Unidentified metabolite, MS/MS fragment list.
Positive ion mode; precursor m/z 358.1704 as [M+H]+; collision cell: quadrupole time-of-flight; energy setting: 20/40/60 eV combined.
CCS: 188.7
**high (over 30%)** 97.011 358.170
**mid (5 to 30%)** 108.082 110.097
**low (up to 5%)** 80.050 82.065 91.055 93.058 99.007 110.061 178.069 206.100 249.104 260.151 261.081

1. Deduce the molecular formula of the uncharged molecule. C18H23N5OS
2. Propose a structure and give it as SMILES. O=C(c1cn(CC=C)nn1)N(Cc1ccsc1)C1CC12CCNCC2
